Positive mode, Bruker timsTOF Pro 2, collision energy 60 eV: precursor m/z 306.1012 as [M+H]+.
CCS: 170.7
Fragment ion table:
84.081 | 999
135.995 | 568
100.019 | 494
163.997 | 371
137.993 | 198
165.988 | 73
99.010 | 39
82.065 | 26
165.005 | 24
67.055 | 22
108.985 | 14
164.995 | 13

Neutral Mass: 305.0931
Formula: C15H16ClN3O2
Smiles: CN(C(=O)c1cc(C#N)ccc1Cl)C1CCCCNC1=O
